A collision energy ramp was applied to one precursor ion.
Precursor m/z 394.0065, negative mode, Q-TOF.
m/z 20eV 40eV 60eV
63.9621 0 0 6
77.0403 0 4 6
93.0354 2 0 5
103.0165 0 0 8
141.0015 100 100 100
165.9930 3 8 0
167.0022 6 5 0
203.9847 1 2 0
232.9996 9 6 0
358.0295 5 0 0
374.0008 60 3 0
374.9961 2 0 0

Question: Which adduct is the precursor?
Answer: [M-H]-
Question: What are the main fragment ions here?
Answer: 374.0008 C16H9ClN3O4S-, 141.0015 C6H5O2S-
Question: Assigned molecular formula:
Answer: C16H11ClFN3O4S
Question: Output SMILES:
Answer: Nc1cc(OC(=O)c2ccc(F)cc2Cl)nn1S(=O)(=O)c1ccccc1
